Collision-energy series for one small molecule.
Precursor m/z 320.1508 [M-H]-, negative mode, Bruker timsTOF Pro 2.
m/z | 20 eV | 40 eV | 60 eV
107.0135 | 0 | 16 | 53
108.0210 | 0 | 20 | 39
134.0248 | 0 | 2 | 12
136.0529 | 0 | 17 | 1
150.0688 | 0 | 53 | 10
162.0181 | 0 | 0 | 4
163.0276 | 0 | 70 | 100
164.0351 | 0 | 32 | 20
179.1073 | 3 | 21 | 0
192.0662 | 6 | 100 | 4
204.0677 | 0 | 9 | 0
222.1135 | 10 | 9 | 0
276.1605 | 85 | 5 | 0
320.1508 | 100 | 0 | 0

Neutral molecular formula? C17H23NO5
Report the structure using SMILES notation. c1(OCCC)ccc(C(=O)N2CCC(C(=O)O)C2)cc1OCC
